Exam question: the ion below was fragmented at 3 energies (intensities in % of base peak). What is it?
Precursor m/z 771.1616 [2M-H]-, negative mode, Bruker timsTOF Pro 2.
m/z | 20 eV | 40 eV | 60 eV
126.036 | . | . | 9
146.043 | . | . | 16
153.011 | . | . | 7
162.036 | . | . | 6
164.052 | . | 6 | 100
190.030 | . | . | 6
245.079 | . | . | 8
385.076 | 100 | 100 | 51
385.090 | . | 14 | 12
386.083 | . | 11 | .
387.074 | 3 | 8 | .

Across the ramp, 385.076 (C20H15ClFN2O3-) is the base peak at the low end and 164.052 (C9H7FNO-) at the high end.
fragments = 385.076 C20H15ClFN2O3-, 164.052 C9H7FNO-
formula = C20H16ClFN2O3
smiles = CC(NC(=O)C1CC(=O)Nc2cc(F)ccc21)c1cc2cc(Cl)ccc2o1
